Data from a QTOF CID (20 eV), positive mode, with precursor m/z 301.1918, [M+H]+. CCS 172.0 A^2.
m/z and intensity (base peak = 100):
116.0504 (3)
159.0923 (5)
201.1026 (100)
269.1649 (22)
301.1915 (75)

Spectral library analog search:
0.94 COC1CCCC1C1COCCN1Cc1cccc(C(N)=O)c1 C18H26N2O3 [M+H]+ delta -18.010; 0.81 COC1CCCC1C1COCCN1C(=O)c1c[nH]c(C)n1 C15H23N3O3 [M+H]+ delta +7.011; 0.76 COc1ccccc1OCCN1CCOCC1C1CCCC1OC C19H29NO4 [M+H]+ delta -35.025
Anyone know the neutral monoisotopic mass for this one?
300.1838
Assigned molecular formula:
C18H24N2O2
Calculated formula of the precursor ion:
C18H25N2O2+
Give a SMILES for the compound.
COC1CCCC1C1COCCN1Cc1cccc(C#N)c1
Compound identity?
3-{[3-(2-methoxycyclopentyl)morpholin-4-yl]methyl}benzonitrile
